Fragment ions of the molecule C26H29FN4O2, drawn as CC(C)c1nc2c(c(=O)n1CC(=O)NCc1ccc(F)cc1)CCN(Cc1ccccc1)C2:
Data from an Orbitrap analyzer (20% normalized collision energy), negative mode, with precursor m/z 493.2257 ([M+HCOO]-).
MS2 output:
intense [> 30 %]: [447.2203,44.9976]
moderate [5–30 %]: [296.1759]
